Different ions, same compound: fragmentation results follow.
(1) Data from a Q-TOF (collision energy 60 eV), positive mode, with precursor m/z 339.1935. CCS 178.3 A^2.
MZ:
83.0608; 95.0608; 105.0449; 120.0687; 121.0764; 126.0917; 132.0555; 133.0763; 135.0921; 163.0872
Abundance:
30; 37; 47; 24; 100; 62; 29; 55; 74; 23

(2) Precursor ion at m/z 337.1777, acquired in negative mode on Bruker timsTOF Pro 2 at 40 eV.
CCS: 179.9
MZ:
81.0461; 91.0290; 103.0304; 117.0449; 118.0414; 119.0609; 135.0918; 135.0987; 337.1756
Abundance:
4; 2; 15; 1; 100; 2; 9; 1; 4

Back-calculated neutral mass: 338.1862 from 339.1935 as [M+H]+, 338.1850 from 337.1777 as [M-H]-.
formula	C18H22N6O
fragments	from the [M-H]- precursor, 135.0918 C8H11N2-; 118.0414 C6H4N3-; 103.0304 C6H3N2-; 81.0461 C4H5N2-
smiles	CCN1C(=O)CCC(CNc2cccnc2C#N)C1c1nccn1C
